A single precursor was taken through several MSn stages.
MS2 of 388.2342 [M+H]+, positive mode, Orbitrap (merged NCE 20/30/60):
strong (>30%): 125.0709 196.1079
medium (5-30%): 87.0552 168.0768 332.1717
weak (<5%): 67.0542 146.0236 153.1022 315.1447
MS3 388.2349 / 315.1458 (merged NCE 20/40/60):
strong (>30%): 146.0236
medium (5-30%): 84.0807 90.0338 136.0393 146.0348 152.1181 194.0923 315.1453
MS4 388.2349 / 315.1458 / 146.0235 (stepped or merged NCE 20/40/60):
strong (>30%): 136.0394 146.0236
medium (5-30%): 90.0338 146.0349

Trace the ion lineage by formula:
C20H30N5O3+, minus C4H11N gives C16H19N4O3+, minus C8H15N3O gives C8H4NO2+
formula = C20H29N5O3
smiles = CC(C)(C)NC(=O)c1cccc(NC(=O)N2CCC(N3CCNC3=O)CC2)c1
